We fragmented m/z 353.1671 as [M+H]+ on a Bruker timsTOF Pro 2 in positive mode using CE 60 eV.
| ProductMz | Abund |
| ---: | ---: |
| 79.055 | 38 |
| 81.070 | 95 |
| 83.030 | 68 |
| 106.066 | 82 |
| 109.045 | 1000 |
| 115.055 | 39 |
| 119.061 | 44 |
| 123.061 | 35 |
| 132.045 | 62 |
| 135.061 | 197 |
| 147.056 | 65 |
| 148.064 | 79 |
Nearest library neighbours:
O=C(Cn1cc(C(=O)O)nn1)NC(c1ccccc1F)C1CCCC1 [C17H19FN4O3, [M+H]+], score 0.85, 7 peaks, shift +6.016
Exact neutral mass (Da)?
352.1587
Q: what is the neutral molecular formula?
C21H21FN2O2
Annotate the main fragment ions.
135.061 C9H8F+; 132.045 C8H6NO+; 109.045 C7H6F+; 106.066 C7H8N+; 81.070 C6H9+
Interpret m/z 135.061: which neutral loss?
C12H14N2O2
Diagnostic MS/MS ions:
109.045 = fluorobenzyl
Predicted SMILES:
O=C1NCc2ccc(NC(=O)C3(c4cccc(F)c4)CCCCC3)cc21
